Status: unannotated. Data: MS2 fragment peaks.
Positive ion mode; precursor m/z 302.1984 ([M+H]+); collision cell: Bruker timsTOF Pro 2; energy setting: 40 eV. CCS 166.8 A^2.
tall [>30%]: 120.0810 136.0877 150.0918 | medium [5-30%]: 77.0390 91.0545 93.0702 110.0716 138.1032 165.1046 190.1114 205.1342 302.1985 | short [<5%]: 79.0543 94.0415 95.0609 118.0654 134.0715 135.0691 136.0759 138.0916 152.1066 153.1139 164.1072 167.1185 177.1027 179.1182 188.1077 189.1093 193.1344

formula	C16H23N5O
name	N-[(4-methoxy-3,5-dimethylpyridin-2-yl)methyl]-2-methyl-5H,6H,7H,8H-[1,2,4]triazolo[1,5-a]pyridin-6-amine
smiles	COc1c(C)cnc(CNC2CCc3nc(C)nn3C2)c1C
